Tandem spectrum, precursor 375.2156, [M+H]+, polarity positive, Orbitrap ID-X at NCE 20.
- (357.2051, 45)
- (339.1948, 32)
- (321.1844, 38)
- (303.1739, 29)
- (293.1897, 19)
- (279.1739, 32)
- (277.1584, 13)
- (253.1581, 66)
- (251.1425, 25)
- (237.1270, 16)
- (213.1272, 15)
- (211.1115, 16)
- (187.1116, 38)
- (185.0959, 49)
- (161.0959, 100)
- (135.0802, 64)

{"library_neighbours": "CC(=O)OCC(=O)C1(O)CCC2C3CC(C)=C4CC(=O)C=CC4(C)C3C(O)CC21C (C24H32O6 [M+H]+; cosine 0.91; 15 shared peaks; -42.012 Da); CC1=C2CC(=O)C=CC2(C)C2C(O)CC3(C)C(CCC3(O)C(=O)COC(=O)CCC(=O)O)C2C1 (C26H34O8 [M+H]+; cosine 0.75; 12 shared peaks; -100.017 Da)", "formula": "C22H30O5", "fragments": "357.2051 C22H29O4+; 339.1948 C22H27O3+; 321.1844 C22H25O2+; 253.1581 C18H21O+; 187.1116 C13H15O+; 185.0959 C13H13O+; 161.0959 C11H13O+; 135.0802 C9H11O+", "smiles": "C1=CC2(C)C(=CC1=O)C(C)CC1C2C(O)CC2(C)C1CCC2(O)C(=O)CO", "name": "methylprednisolone"}
